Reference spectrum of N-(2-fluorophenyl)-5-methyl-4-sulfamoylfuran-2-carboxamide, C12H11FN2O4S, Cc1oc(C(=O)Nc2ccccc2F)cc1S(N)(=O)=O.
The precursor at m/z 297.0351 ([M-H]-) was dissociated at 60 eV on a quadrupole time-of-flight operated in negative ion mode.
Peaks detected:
```
m/z 79.9817; intensity 100
m/z 61.9710; intensity 42
m/z 63.9628; intensity 41
m/z 77.9661; intensity 31
m/z 78.9751; intensity 6
m/z 107.0146; intensity 4
m/z 168.0460; intensity 3
m/z 90.0367; intensity 3
```
Collision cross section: 169.8
